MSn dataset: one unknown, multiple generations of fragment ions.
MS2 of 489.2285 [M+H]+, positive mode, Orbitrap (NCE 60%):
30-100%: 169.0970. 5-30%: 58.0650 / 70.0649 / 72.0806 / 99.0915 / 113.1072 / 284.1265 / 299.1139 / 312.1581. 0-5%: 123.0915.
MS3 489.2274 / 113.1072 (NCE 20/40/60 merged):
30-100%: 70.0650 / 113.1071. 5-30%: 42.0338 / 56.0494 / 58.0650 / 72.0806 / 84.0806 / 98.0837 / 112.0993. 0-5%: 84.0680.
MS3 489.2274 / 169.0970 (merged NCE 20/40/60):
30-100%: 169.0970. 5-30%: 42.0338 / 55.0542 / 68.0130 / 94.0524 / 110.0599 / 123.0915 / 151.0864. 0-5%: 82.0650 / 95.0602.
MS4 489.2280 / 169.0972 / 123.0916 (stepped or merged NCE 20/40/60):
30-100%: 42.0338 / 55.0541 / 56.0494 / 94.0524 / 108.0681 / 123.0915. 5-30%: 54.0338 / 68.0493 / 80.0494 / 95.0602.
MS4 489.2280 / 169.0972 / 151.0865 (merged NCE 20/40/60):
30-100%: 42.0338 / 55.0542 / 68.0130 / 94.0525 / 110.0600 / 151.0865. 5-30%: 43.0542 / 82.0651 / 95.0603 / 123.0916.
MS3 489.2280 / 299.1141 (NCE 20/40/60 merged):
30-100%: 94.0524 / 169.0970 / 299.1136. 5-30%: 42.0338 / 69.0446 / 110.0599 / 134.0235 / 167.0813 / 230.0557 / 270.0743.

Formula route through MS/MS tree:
C23H33N6O4S+, minus C17H20N4O4S gives C6H13N2+
{"formula": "C23H32N6O4S", "smiles": "O=S(=O)(c1ccc(OCC)c(-c2nc(=O)c3c(C)nc(CCC)n3[nH]2)c1)N1CCN(CC)CC1", "name": "2-[2-ethoxy-5-(4-ethylpiperazin-1-yl)sulfonylphenyl]-5-methyl-7-propyl-1H-imidazo[5,1-f][1,2,4]triazin-4-one"}
